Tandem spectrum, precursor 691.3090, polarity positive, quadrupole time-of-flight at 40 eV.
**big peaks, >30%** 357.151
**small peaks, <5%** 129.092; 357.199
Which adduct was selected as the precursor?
[2M+Na]+
What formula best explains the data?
C17H20F2N4O
Ion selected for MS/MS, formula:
C34H40F4N8NaO2+
